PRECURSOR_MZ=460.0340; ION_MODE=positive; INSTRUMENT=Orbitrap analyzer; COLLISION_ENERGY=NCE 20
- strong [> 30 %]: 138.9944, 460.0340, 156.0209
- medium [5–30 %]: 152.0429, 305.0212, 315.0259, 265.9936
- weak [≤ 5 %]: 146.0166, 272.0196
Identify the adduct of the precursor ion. [M+H]+. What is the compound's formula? C18H11Cl2F4N5O. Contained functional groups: amide; aniline nitrogen; guanidine; benzene ring; pyrazole; trifluoromethyl; aryl fluoride. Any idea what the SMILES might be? O=C(NC(=Nc1cc(C(F)(F)F)[nH]n1)Nc1cc(F)cc(Cl)c1)c1cccc(Cl)c1. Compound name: Parimifasor.
